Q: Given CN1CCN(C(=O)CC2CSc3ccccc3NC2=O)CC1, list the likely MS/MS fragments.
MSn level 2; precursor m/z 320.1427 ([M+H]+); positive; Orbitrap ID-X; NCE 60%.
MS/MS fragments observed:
strong (>30%): 101.107 [C5H13N2+] 124.021 [C6H6NS+] 150.037 [C8H8NS+] 164.053 [C9H10NS+] 192.048 [C10H10NOS+] 220.043 [C11H10NO2S+]
medium (5-30%): 41.039 [C3H5+] 55.018 [C3H3O+] 58.065 [C3H8N+] 91.054 99.092 [C5H11N2+] 130.065 [C9H8N+] 131.073 [C9H9N+] 136.022 [C7H6NS+] 152.016 [C7H6NOS+] 159.068 [C10H9NO+] 164.016 [C8H6NOS+] 174.037 [C10H8NS+] 178.032 [C9H8NOS+] 202.032 [C11H8NOS+]
